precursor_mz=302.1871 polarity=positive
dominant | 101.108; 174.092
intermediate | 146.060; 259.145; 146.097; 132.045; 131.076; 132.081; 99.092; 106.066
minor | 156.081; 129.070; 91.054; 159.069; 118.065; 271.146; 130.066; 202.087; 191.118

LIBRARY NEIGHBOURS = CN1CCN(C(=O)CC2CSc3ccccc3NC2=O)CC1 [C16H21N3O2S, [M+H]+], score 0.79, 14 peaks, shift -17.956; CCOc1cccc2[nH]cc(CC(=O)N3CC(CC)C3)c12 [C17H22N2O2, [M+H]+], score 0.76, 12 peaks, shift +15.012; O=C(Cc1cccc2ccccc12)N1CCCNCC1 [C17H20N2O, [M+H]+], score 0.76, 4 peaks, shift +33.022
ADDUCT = [M+H]+
CANDIDATE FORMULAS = C10H23N9S (+0.4 ppm), C9H25ClFN7O (+1.7 ppm), C17H23N3O2 (+2.6 ppm); 15 CHNOPSFCl formulas within 10 ppm
FORMULA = C17H23N3O2
FRAGMENTS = 174.092 C11H12NO+, 146.060 C9H8NO+, 101.108 C5H13N2+
NAME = N-{3-[2-(4-methylpiperazin-1-yl)-2-oxoethyl]phenyl}cyclopropanecarboxamide
SMILES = CN1CCN(C(=O)Cc2cccc(NC(=O)C3CC3)c2)CC1
INSTRUMENT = Bruker timsTOF Pro 2
COLLISION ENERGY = 40 eV
